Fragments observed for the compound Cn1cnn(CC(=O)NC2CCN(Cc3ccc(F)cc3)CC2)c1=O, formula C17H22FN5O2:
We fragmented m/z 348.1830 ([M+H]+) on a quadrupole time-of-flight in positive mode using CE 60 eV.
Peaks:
# Strong, >30%
109.045 [C7H6F+]
# Medium, 5-30%
83.030
